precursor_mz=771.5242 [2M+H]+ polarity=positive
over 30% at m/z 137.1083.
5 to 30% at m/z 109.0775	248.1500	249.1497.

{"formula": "C20H31N7O", "fragments": "248.1500 C12H18N5O+; 137.1083 C8H13N2+; 109.0775 C6H9N2+", "smiles": "Cc1nc(C(=O)N(C)Cc2cn(C)nc2C(C)C)nc(N2CCC(N)C2)c1C", "instrument": "Bruker timsTOF Pro 2", "collision_energy": "60 eV", "ccs": "282.3"}
